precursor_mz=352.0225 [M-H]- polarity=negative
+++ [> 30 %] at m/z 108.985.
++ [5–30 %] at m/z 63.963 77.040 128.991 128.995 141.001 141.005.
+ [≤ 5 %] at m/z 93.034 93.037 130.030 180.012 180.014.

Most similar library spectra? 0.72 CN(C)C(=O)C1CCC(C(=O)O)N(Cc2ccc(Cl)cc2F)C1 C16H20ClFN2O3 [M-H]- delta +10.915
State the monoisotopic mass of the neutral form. 353.0289
Formula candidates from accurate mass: C16H13ClFNO3S (+2.6 ppm), C10H8FN9OS2 (+5.8 ppm), C10H12FN3O8S (-8.9 ppm), C15H10F2NO5P (+9.4 ppm), C14H12F5NS2 (-9.5 ppm); 131 CHNOPSFCl formulas within 10 ppm
Suggest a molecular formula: C16H13ClFNO3S
2D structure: O=C(NC1CCS(=O)(=O)c2ccccc21)c1ccc(Cl)cc1F
Instrument: Bruker timsTOF Pro 2
Energy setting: 60 eV
Collision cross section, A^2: 178.0
